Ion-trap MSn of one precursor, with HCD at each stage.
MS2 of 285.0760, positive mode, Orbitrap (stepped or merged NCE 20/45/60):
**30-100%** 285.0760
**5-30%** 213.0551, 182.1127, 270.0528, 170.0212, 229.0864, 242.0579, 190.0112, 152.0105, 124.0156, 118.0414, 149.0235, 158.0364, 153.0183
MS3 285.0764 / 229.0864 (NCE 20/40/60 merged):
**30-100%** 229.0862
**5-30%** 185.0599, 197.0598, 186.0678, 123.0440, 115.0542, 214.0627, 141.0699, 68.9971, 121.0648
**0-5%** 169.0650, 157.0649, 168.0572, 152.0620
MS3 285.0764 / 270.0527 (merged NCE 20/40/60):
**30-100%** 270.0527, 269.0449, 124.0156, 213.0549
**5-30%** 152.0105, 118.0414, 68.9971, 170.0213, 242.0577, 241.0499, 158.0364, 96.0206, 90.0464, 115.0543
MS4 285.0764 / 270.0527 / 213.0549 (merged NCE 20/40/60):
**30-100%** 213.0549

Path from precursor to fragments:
C16H13O5+, minus C2O2 gives C14H13O3+
C16H13O5+, minus CH3 gives C15H10O5+
Question: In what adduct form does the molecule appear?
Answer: [M+H]+
Question: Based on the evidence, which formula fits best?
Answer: C16H12O5
Question: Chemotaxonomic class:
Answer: Isoflavonoids / O-methylated isoflavonoids
Question: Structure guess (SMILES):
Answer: COc1ccc(-c2coc3cc(O)cc(O)c3c2=O)cc1
Question: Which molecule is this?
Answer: biochanin A
Question: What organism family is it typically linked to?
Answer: Fabaceae
